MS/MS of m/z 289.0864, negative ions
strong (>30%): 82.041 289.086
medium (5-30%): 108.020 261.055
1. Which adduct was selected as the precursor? [M-H]-
2. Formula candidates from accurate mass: C14H15ClN4O (+0.8 ppm), C8H16F2N2O7 (+3.9 ppm), C13H19ClO5 (+5.4 ppm), C15H18N2S2 (+8.7 ppm), C9H21ClFN2O3P (-8.8 ppm); 46 CHNOPSFCl formulas within 10 ppm
3. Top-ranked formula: C14H15ClN4O
4. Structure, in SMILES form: O=C(Nc1cn[nH]c1)NC1(c2ccc(Cl)cc2)CCC1
5. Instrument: Bruker timsTOF Pro 2
6. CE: stepped 20/40/60 eV
7. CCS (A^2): 173.4
